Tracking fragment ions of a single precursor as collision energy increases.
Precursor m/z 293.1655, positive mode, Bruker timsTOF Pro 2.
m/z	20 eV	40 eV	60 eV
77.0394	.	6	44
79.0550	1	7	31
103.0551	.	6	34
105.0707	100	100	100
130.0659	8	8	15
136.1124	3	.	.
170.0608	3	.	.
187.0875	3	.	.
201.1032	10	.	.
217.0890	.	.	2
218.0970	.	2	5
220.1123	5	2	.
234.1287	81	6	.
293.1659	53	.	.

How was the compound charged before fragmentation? [M+H]+. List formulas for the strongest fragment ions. 201.1032 C12H13N2O+, 130.0659 C9H8N+, 105.0707 C8H9+, 103.0551 C8H7+, 79.0550 C6H7+, 77.0394 C6H5+. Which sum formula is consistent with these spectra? C19H20N2O. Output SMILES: Cc1ccccc1CN(C)C(=O)Cc1c[nH]c2ccccc12.
